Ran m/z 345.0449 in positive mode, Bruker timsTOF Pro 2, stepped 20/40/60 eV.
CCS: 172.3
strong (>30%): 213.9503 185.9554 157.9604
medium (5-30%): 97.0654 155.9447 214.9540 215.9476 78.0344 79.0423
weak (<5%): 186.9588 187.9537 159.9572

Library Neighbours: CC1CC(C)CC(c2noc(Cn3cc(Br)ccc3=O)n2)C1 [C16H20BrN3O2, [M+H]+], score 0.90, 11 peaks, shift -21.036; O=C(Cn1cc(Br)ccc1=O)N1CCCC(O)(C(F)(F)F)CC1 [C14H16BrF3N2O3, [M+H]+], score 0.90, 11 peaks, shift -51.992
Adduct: [M+H]+
Formula: C13H17BrN2O4
Rdbe: 6
Smiles: CC1OCCC1(O)CNC(=O)Cn1cc(Br)ccc1=O
